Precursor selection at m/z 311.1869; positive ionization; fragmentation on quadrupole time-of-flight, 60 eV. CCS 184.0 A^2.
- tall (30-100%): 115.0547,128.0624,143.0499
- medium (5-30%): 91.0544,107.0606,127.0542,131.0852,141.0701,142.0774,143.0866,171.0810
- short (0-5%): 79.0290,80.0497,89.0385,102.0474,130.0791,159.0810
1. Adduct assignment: [M+H]+
2. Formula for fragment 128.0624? C10H8+
3. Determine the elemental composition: C18H22N4O
4. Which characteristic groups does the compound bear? amide; primary amine; aniline nitrogen; benzene ring; pyridine
5. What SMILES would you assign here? NCC1CCCc2ccc(C(=O)NCc3cc(N)ccn3)cc21
6. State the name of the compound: 8-(aminomethyl)-N-[(4-aminopyridin-2-yl)methyl]-5,6,7,8-tetrahydronaphthalene-2-carboxamide
